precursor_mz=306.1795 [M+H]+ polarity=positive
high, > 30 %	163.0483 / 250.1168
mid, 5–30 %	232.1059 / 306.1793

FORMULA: C14H22F3N3O
RDBE: 4
SMILES: Cn1cc(CNC2CC(C)(C)OC2(C)C)c(C(F)(F)F)n1
INSTRUMENT: Bruker timsTOF Pro 2
COLLISION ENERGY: 20 eV
CCS: 167.1
